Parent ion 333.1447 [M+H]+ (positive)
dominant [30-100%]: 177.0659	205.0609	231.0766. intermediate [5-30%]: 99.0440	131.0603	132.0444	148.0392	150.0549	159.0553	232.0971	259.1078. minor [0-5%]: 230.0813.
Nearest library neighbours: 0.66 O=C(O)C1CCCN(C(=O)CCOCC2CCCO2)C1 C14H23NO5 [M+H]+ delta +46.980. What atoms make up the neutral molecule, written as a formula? C17H20N2O5. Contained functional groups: ester; nitrile; pyridine. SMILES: CCOC(=O)C(CC)c1cc2n(c(=O)c1C#N)CCC21OCCO1. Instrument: Orbitrap ID-X. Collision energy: NCE 60%.
